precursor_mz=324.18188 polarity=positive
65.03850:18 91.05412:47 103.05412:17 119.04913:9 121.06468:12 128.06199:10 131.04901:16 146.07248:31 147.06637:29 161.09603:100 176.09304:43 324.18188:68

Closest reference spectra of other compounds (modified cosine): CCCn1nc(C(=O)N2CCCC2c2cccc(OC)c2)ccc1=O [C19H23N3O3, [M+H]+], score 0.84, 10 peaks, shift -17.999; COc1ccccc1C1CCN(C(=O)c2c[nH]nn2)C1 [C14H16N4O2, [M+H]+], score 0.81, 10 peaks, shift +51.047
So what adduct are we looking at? [M+H]+
Possible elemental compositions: C18H21N5O (0.0 ppm), C10H25N7O3S (+2.0 ppm), C15H22FN5O2 (-3.6 ppm), C13H21F4N5 (+4.0 ppm); 11 CHNOPSFCl formulas within 5 ppm
Top-ranked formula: C18H21N5O
Product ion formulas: 176.09304 C8H10N5+; 161.09603 C11H13O+; 147.06637 C7H7N4+; 146.07248 C10H10O+; 131.04901 C9H7O+; 103.05412 C8H7+; 91.05412 C7H7+; 65.03850 C5H5+
Structural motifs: methoxy; benzene ring; pyrrolidine; pyrazole; pyrimidine
Give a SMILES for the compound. COc1cccc(C2CCCN2c2nc(C)nc3c2cnn3C)c1
Instrument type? Orbitrap ID-X, MSn scans merged into one pseudo-MS2
Which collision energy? NCE 20/40/45/60 merged
